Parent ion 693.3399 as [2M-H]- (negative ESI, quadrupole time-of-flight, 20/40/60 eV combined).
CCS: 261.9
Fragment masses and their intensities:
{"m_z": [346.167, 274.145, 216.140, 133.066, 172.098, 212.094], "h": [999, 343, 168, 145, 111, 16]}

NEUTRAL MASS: 347.1733
PRECURSOR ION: C38H49N2O10-
FORMULA: C19H25NO5
RDBE: 8
GROUPS: carboxylic acid; amide; benzene ring
NAME: 3-[2-(2,3-dihydro-1H-inden-5-yloxy)-N-(oxan-4-yl)acetamido]propanoic acid
SMILES: O=C(O)CCN(C(=O)COc1ccc2c(c1)CCC2)C1CCOCC1
